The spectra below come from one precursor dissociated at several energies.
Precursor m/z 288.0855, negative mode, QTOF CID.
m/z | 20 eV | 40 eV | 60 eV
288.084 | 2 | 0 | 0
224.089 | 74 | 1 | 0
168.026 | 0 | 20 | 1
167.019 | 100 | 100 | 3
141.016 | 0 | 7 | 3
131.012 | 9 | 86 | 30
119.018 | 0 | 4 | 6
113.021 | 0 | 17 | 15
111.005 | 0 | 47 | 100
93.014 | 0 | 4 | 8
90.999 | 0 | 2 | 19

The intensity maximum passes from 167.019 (C8H3F2NO-) at low energy to 111.005 (C6HF2-) at high energy.
{"adduct": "[M-H]-", "fragments": "224.089 C12H12F2NO-; 167.019 C8H3F2NO-; 131.012 C6H2F3-; 111.005 C6HF2-; 90.999 C6F-", "formula": "C13H14F3NO3", "smiles": "CCC(C)N(CC(=O)O)C(=O)c1ccc(F)c(F)c1F", "name": "2-[N-(butan-2-yl)-1-(2,3,4-trifluorophenyl)formamido]acetic acid"}
